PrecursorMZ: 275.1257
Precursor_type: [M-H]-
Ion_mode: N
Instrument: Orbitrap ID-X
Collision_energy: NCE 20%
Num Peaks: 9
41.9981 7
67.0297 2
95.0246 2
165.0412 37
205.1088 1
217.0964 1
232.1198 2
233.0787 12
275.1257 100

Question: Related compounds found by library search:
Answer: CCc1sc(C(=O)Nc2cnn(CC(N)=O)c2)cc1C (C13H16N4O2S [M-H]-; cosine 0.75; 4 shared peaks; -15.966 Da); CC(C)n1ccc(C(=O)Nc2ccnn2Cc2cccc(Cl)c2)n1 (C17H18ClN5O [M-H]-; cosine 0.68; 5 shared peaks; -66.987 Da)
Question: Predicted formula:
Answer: C12H16N6O2
Question: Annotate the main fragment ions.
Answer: 233.0787 C9H9N6O2-; 165.0412 C6H5N4O2-; 41.9981 CNO-
Question: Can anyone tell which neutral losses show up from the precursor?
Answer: C3H6 (propene) to 233.0787
Question: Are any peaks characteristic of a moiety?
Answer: 41.9981 = cyanate
Question: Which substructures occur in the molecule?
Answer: amide; pyrazole
Question: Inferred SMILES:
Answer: c1(C(=O)Nc2cnn(CC(N)=O)c2)ccnn1C(C)C
